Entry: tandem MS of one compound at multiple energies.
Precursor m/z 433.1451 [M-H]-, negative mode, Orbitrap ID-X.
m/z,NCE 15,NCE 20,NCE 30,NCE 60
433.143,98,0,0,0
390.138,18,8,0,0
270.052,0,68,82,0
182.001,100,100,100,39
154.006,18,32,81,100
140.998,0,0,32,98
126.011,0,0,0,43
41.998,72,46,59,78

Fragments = 390.138 C20H22ClFN3O2-, 41.998 CNO-
Formula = C21H24ClFN4O3
Class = Benzenoids > Benzene and substituted derivatives > N-phenylureas
Smiles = N(C(N)=O)c1cc(Cl)ccc1OCC(=O)N1CCN(Cc2ccc(F)cc2)CC1C
